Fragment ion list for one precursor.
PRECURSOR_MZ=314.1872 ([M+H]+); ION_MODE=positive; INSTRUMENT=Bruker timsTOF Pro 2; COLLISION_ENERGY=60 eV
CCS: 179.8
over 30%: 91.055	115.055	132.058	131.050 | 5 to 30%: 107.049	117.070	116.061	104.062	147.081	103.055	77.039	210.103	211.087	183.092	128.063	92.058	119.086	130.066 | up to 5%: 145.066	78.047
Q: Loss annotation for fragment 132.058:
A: C11H18O2
Q: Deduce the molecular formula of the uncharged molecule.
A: C18H23N3O2
Q: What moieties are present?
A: amide, methoxy, benzene ring, pyrazole
Q: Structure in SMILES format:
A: COc1cccc(C2(C(=O)Nc3nn(C(C)C)cc3C)CC2)c1
